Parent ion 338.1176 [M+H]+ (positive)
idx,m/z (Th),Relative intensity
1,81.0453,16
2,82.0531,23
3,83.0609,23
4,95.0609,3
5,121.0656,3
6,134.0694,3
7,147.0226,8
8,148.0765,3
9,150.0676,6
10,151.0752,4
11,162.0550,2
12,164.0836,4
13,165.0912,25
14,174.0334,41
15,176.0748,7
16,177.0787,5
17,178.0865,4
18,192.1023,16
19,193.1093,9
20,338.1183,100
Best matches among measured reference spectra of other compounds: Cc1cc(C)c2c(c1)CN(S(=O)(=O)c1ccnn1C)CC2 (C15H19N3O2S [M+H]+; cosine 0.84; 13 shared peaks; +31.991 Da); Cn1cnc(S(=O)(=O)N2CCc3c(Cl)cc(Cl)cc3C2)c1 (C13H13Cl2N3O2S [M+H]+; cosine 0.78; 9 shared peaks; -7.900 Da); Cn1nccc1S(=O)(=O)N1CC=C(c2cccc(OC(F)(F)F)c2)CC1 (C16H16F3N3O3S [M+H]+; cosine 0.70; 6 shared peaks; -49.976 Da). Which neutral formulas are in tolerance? C12H20FN3O5S (-1.3 ppm), C15H19N3O4S (+2.1 ppm), C18H15F4NO (+4.0 ppm), C12H23N3O4S2 (-7.9 ppm); 68 CHNOPSFCl formulas within 10 ppm. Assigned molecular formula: C15H19N3O4S. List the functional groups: methoxy; sulfonamide; benzene ring; pyrazole. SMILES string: COc1cc2c(cc1OC)CN(S(=O)(=O)c1ccnn1C)CC2. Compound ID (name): 6,7-dimethoxy-2-[(1-methyl-1H-pyrazol-5-yl)sulfonyl]-1,2,3,4-tetrahydroisoquinoline. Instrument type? Bruker timsTOF Pro 2. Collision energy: 20/40/60 eV combined. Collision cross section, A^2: 175.9.
